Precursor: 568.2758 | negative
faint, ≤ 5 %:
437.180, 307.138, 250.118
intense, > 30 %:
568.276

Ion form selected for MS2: [M-H]-
Formula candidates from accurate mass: C28H42F3N5S2 (-0.5 ppm), C24H39F4N5O6 (-1.0 ppm), C29H39N5O7 (-3.3 ppm), C18H44FN7O10S (-4.2 ppm), C27H39ClF3N7O (-4.6 ppm); 156 CHNOPSFCl formulas within 5 ppm
Suggest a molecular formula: C29H39N5O7
Predicted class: Amino acids, peptides, and analogues
Identify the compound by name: DADLE
Inferred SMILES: CC(C)CC(NC(=O)C(Cc1ccccc1)NC(=O)CNC(=O)C(C)NC(=O)C(N)Cc1ccc(O)cc1)C(=O)O
Instrument: Orbitrap ID-X
CE: NCE 20%
